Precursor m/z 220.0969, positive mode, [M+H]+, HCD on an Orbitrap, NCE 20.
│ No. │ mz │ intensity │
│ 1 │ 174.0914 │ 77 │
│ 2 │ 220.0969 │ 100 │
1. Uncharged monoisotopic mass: 219.0895
2. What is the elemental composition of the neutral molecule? C12H13NO3
3. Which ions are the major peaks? 174.0914 C11H12NO+
4. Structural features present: carboxylic acid, lactam, benzene ring
5. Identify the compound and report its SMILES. O=C(O)Cc1ccc(N2CCCC2=O)cc1
